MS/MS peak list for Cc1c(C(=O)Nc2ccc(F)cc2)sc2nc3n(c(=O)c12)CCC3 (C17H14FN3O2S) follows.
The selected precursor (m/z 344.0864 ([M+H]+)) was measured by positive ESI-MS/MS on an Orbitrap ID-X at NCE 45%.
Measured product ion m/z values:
110.040(4%) <C6H5FN+>, 140.016(2%), 205.043(30%) <C10H9N2OS+>, 206.051(7%) <C10H10N2OS+>, 207.059(38%) <C10H11N2OS+>, 233.038(100%) <C11H9N2O2S+>, 344.086(18%) <C17H15FN3O2S+>
